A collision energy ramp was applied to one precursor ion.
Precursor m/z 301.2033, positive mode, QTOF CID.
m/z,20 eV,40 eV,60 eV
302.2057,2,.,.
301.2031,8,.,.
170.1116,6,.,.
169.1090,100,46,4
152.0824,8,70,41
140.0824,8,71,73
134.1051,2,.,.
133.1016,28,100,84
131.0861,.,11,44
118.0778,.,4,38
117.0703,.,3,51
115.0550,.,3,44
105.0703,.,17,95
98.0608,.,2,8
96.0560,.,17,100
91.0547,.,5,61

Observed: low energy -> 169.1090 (C7H13N4O+) base peak; high energy -> 96.0560 (C4H6N3+) base peak.
Q: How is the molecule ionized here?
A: [M+H]+
Q: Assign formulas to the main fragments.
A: 169.1090 C7H13N4O+, 152.0824 C7H10N3O+, 140.0824 C6H10N3O+, 133.1016 C10H13+, 131.0861 C10H11+, 118.0778 C9H10+, 117.0703 C9H9+, 115.0550 C9H7+
Q: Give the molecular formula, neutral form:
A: C17H24N4O
Q: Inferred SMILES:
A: Cc1ccc(C(C)NCc2nnc3n2CCOCC3)cc1C
